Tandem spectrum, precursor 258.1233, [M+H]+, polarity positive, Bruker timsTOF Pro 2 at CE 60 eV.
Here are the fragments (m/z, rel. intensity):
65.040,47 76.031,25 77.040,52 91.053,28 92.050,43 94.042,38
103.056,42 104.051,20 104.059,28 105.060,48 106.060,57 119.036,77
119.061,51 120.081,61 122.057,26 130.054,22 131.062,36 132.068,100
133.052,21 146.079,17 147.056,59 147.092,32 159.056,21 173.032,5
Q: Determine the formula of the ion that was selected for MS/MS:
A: C14H16N3O2+
Q: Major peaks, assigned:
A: 147.056 C8H7N2O+; 132.068 C8H8N2+; 120.081 C8H10N+; 119.061 C7H7N2+; 119.036 C7H5NO+; 103.056 C8H7+; 92.050 C6H6N+; 77.040 C6H5+
Q: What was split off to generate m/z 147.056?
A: C6H9NO
Q: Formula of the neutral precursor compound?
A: C14H15N3O2
Q: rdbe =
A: 9
Q: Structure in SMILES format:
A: Cc1cc(C(=O)Nc2ccc3c(c2)CCCN3)on1
